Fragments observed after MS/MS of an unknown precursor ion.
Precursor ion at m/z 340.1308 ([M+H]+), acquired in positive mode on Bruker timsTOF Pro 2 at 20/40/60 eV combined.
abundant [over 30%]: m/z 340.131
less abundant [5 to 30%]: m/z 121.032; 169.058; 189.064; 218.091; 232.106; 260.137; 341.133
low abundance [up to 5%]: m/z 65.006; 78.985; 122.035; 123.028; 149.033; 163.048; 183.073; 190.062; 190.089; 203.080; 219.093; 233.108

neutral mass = 339.1228
precursor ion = C13H21F3N3O2S+
fragments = 232.106 C10H13F3N3+; 218.091 C9H11F3N3+; 121.032 C4H9O2S+
formula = C13H20F3N3O2S
rdbe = 4
groups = sulfone, tertiary amine, piperidine, pyrazole, trifluoromethyl
smiles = CS(=O)(=O)CCCN1CCCC(c2cc(C(F)(F)F)[nH]n2)C1
